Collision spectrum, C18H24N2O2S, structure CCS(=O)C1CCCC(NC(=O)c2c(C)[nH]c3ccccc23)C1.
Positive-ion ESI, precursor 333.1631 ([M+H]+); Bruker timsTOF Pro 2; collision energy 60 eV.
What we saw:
peak_list = {77.039: 6, 81.070: 7, 98.097: 2, 103.055: 16, 117.058: 3, 128.051: 3, 130.066: 55, 132.082: 4, 158.061: 100}
